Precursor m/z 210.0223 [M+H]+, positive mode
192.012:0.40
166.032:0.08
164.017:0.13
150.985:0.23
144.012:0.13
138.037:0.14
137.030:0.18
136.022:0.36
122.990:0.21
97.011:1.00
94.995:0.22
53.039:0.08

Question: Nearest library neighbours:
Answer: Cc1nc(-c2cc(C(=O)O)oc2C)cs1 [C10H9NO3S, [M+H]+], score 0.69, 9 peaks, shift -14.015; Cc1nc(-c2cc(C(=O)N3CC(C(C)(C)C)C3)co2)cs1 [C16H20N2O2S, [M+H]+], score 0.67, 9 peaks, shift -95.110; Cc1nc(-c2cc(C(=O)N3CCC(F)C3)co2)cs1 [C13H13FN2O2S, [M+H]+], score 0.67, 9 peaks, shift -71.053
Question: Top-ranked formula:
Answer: C9H7NO3S
Question: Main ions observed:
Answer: 192.012 C9H6NO2S+, 164.017 C8H6NOS+, 138.037 C7H8NS+, 137.030 C7H7NS+, 136.022 C7H6NS+
Question: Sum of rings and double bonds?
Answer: 7
Question: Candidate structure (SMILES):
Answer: c1oc(-c2csc(C)n2)cc1C(=O)O
Question: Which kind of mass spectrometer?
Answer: Orbitrap ID-X
Question: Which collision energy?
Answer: NCE 45
